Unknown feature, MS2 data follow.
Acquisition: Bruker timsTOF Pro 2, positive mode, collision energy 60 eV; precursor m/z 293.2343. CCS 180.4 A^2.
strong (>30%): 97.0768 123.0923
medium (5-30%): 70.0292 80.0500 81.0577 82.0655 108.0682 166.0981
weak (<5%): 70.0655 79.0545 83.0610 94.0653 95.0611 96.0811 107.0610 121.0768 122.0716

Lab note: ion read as [M+H]+, so M = 293.2343 - 1.0073 = 292.2270 Da.
There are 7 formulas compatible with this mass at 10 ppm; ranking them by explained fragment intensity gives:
C16H28N4O +2.4 ppm, 100%
C9H25FN10 +7.7 ppm, 42%
C13H29FN4O2 -1.5 ppm, 3%
C14H33N2O2P -3.2 ppm, 3%
C15H32O5 +7.0 ppm, 0%
Most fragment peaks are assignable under C16H28N4O, so it is kept (+2.4 ppm, RDBE 5).
Subformula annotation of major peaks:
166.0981 C8H12N3O+, loss of C8H17N
123.0923 C7H11N2+, loss of C9H18N2O
97.0768 C5H9N2+, loss of C11H20N2O
82.0655 C5H8N+, loss of C11H21N3O
70.0292 C3H4NO+, loss of C13H25N3
Which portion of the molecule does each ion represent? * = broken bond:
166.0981 *C(=O)NC(C)c1cnn(C)c1C
123.0923 *C(C)c1cnn(C)c1C
97.0768 *c1cnn(C)c1C
Best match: 1-(cyclohexylmethyl)-3-[1-(1,5-dimethyl-1H-pyrazol-4-yl)ethyl]-1-methylurea (C16H28N4O), SMILES Cc1c(C(C)NC(=O)N(C)CC2CCCCC2)cnn1C
